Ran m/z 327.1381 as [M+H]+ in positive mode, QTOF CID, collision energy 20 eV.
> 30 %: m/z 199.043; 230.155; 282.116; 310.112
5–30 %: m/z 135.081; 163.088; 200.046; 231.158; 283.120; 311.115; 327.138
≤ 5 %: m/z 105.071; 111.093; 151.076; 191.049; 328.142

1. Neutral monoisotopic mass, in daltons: 326.1300
2. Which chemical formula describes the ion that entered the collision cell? C15H23N2O4S+
3. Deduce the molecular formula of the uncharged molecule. C15H22N2O4S
4. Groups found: amide; methoxy; sulfonamide; benzene ring; pyrrolidine
5. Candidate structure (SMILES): COc1c(C)cc(S(=O)(=O)N2CC(C)C(C(N)=O)C2)cc1C
